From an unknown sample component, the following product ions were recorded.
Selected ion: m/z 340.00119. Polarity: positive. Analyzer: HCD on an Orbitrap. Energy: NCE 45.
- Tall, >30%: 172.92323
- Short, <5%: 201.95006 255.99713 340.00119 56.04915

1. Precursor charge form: [M+H]+
2. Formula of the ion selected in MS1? C14H15BrNO2S+
3. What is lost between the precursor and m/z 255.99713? C4H4S
4. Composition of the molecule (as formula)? C14H14BrNO2S
5. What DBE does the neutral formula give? 8
6. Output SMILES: O=C(c1ccc(Br)o1)N1CCC(c2cccs2)CC1
